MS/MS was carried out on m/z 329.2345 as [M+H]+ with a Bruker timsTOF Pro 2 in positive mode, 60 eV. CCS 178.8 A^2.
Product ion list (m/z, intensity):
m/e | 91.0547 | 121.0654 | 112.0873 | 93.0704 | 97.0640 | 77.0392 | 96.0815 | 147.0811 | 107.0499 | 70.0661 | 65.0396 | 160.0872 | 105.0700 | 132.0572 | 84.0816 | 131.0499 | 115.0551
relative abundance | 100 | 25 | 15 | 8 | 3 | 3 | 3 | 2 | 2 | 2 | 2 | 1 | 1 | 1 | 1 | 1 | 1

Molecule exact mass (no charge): 328.2263. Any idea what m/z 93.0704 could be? C7H9+. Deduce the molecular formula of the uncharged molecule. C19H28N4O. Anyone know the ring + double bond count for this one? 8. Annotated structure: CCc1nnc(CN2CC(C)CCC2c2ccccc2OC)n1C. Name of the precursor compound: 1-[(5-ethyl-4-methyl-4H-1,2,4-triazol-3-yl)methyl]-2-(2-methoxyphenyl)-5-methylpiperidine.
